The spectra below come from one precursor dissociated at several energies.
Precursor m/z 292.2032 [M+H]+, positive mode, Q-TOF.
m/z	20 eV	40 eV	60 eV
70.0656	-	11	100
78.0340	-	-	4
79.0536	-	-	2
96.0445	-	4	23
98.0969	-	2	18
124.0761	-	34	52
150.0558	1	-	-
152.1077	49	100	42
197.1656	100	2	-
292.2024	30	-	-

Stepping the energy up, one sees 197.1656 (C11H21N2O+) lose its lead to 70.0656 (C4H8N+).
Q: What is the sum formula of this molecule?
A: C16H25N3O2
Q: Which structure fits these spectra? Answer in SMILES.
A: CN(C)CCC1CCCN1C(=O)CCn1ccccc1=O
Q: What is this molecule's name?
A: 1-(3-{2-[2-(dimethylamino)ethyl]pyrrolidin-1-yl}-3-oxopropyl)-1,2-dihydropyridin-2-one
